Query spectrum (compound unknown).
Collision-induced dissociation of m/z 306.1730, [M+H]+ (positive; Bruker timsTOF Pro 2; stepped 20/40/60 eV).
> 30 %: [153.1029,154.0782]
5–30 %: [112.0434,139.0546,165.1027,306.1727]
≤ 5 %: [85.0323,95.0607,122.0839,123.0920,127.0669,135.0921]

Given [M+H]+, one obtains M = 306.1730 - 1.0073 = 305.1657 Da.
Within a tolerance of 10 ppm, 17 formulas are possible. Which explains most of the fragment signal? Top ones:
C15H20FN5O +1.8 ppm, 100%
C18H19N5 +5.5 ppm, 93%
C10H23N7O2S +7.6 ppm, 99%
Formula C15H20FN5O matches the most product ion signal (+1.8 ppm, 8 rings plus double bonds).
Main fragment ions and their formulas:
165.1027 C9H13N2O+, loss of C6H8FN3
154.0782 C7H9FN3+, loss of C8H12N2O
153.1029 C8H13N2O+, loss of C7H8FN3
123.0920 C7H11N2+, loss of C8H10FN3O
112.0434 C5H5FN2+, loss of C10H16N3O
95.0607 C5H7N2+, loss of C10H14FN3O
Product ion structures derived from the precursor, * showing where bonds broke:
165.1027 *CC1CCOC1c1ccnn1C
154.0782 *CNc1ncnc(CC)c1F
153.1029 *C1CCOC1c1ccnn1C
112.0434 *Cc1ncnc(*)c1F
This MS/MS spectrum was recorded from CCc1ncnc(NCC2CCOC2c2ccnn2C)c1F, which has the formula C15H20FN5O.
